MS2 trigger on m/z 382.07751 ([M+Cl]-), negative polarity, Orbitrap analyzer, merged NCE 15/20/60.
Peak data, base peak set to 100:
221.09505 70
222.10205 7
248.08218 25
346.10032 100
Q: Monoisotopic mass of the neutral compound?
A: 347.1092
Q: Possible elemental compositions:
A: C19H19ClFNO2 (-2.1 ppm), C12H13N9O4 (-2.7 ppm), C12H18F5N3OS (-2.8 ppm), C20H17N3OS (-3.2 ppm), C14H16F3N3O4 (-3.4 ppm); 44 CHNOPSFCl formulas within 5 ppm
Q: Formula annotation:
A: C20H17N3OS
Q: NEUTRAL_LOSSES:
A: ClH (hydrogen chloride) to 346.10032
Q: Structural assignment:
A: Cc1ccc2nc(-c3ccc(NC(=O)Cc4cccs4)cc3)[nH]c2c1
